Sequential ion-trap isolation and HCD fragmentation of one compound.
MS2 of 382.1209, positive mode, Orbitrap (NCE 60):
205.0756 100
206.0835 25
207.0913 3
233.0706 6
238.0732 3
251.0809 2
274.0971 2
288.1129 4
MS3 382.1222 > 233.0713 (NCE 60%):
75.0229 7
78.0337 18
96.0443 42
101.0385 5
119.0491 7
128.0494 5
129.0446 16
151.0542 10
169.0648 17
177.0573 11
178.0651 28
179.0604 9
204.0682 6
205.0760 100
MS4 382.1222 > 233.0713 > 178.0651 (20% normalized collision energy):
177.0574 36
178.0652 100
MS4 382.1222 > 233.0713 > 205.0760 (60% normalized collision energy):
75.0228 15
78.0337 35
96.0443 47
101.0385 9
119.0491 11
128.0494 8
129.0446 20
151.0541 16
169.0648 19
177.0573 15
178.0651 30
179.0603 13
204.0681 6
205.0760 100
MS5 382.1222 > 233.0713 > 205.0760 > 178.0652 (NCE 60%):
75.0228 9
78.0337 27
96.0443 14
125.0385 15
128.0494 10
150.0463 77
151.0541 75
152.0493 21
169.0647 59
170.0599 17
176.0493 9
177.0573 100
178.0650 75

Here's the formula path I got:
C20H20N3O3S+ -(C5H11NO2S)-> C15H9N2O+ -(C2HNO)-> C13H8N+
C20H20N3O3S+ -(C5H11NO2S)-> C15H9N2O+ -(CO)-> C14H9N2+ -(CHN)-> C13H8N+
Question: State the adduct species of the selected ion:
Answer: [M+H]+
Question: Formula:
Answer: C20H19N3O3S
Question: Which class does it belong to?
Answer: Amino acids, peptides, and analogues
Question: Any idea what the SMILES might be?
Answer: CSCCC(NC(=O)c1cc(-c2ccccn2)nc2ccccc12)C(=O)O
